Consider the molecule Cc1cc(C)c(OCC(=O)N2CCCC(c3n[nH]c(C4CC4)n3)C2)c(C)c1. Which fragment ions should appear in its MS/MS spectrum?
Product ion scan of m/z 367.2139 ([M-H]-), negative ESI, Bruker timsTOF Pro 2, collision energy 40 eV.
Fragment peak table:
strong (>30%): 135.0818 [C9H11O-] 189.1140 [C10H13N4-] 191.1299 [C10H15N4-]
weak (<5%): 134.0731 [C7H8N3-] 147.0822 [C10H11O-]
